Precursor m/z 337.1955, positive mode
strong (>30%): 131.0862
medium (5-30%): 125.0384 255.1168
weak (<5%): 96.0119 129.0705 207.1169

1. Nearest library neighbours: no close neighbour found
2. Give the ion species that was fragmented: [M+H]+
3. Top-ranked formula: C18H28N2O2S
4. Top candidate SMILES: CN(C1CCCCC1)S(=O)(=O)N(C)C1CCc2ccccc2C1
5. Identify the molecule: N-methyl-N-[methyl(1,2,3,4-tetrahydronaphthalen-2-yl)sulfamoyl]cyclohexanamine
6. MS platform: Bruker timsTOF Pro 2
7. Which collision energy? 20 eV
8. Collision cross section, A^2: 172.6
